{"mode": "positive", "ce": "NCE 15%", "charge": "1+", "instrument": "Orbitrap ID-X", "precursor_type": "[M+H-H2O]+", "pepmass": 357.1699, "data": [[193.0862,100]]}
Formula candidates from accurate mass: C17H22F4N4O (+0.6 ppm), C21H26O6 (+0.7 ppm), C22H30OS2 (-1.7 ppm); 41 CHNOPSFCl formulas within 5 ppm. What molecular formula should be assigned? C21H26O6. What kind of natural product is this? Shikimates and Phenylpropanoids > Lignans. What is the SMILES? C=CCc1cc(OC)c(OC(C)C(O)c2ccc(O)c(OC)c2)c(OC)c1. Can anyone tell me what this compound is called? Myrislignan. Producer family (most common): Myristicaceae.
